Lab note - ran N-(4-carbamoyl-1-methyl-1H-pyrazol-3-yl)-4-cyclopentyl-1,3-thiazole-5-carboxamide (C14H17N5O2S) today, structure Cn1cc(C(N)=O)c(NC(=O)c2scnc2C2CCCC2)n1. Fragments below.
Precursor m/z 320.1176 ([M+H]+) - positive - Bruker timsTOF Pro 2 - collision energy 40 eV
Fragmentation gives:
- (118.0652 13)
- (124.0506 28)
- (135.0266 15)
- (150.0303 100)
- (151.0620 13)
- (152.0521 16)
- (154.0686 28)
- (162.0379 40)
- (180.0477 27)
- (186.1016 12)
- (198.0334 19)
- (214.0972 13)
- (242.0927 42)
- (303.0912 71)
CCS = 174.9
